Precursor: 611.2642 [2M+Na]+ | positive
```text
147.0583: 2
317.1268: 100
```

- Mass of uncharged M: 294.1368
- Formula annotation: C18H18N2O2
- Exercise: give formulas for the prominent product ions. 317.1268 C18H18N2NaO2+
- Degrees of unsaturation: 11
- Which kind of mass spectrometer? Bruker timsTOF Pro 2
- Collision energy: 60 eV
- Collision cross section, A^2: 246.5
